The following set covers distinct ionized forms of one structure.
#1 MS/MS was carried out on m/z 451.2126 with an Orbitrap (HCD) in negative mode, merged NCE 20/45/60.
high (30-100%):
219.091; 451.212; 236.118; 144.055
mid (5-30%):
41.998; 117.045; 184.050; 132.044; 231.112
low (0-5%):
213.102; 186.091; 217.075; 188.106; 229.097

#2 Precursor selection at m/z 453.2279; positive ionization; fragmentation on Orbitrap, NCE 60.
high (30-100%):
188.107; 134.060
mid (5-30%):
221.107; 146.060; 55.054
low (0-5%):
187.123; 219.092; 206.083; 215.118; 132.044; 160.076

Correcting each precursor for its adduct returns 452.2199 from 451.2126 as [M-H]-; 452.2206 from 453.2279 as [M+H]+.
- Which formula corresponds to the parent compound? C28H28N4O2
- Major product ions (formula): from the [M-H]- precursor, 236.118 C15H14N3-; 219.091 C15H11N2-; 144.055 C8H6N3-; 117.045 C7H5N2-; 41.998 CNO-
- Output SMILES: CC(C)C(C(=O)NC(Cc1ccccc1)c1nc2ccccc2[nH]1)N1Cc2ccccc2C1=O
